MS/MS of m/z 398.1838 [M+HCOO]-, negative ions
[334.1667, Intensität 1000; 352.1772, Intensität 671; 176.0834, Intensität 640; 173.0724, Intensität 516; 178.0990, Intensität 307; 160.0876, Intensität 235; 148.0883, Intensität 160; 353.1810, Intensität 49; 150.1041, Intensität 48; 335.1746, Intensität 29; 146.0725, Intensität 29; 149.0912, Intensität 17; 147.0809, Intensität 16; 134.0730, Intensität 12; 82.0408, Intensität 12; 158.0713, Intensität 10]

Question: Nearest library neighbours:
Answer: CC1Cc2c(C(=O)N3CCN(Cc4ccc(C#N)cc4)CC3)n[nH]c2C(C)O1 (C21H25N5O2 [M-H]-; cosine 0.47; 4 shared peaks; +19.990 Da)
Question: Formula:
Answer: C19H23N5O2
Question: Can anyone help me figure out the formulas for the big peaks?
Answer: 352.1772 C19H22N5O2-; 334.1667 C19H20N5O-; 178.0990 C9H12N3O-; 176.0834 C9H10N3O-; 173.0724 C10H9N2O-
Question: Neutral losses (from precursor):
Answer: CH2O2 (formic acid from the adduct) to 352.1772
Question: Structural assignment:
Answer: Cc1nnc(C2CC(O)C(CNC(=O)c3ccc4ccn(C)c4c3)C2)[nH]1
Question: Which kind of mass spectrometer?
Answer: Bruker timsTOF Pro 2
Question: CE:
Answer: 40 eV
Question: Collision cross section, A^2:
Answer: 196.1
